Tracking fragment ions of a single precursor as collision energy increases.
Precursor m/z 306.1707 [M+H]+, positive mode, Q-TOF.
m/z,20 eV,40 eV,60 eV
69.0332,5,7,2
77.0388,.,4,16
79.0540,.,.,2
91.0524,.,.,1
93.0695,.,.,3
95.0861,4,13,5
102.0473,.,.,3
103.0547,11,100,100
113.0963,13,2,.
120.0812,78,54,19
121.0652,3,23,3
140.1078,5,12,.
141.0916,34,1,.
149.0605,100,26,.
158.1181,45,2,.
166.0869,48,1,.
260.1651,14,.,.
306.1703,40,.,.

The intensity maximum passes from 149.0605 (C9H9O2+) at low energy to 103.0547 (C8H7+) at high energy.
FRAGMENTS	260.1651 C16H22NO2+; 166.0869 C9H12NO2+; 158.1181 C8H16NO2+; 149.0605 C9H9O2+; 141.0916 C8H13O2+; 140.1078 C8H14NO+; 121.0652 C8H9O+; 120.0812 C8H10N+
FORMULA	C17H23NO4
SMILES	CC(C)C1OCCC1C(=O)NC(C)(C(=O)O)c1ccccc1
